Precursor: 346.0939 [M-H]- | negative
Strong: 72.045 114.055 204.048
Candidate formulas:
C15H17ClF3N3O (-0.1 ppm), C18H21NO2S2 (-0.6 ppm), C9H23FN5O2PS2 (-0.9 ppm), C10H14F5N5O3 (-1.5 ppm); 40 CHNOPSFCl formulas within 5 ppm
Give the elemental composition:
C18H21NO2S2
Annotated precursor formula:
C18H20NO2S2-
Translate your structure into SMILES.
O=C(CSCc1ccccc1)NCC1(O)CCCc2sccc21
Compound:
2-(benzylsulfanyl)-N-[(4-hydroxy-4,5,6,7-tetrahydro-1-benzothiophen-4-yl)methyl]acetamide
Instrument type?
Orbitrap ID-X
Energy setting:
60% (normalized)
